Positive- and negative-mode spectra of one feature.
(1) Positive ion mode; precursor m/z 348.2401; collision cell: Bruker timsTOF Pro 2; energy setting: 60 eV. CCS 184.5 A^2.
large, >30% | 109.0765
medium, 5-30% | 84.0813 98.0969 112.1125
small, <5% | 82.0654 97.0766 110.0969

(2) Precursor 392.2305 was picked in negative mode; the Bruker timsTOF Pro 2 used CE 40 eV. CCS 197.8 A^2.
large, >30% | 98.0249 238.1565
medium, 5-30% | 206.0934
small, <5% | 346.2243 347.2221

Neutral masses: 347.2328 from 348.2401 as [M+H]+, 347.2323 from 392.2305 as [M+HCOO]-.
Q: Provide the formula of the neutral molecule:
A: C18H29N5O2
Q: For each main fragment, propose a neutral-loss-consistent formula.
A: from the [M+H]+ precursor, 112.1125 C7H14N+, 109.0765 C6H9N2+, 98.0969 C6H12N+, 84.0813 C5H10N+
Q: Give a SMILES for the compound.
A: CCN1CCCC1CN1CC(C(=O)NCc2cnn(C)c2C)CC1=O
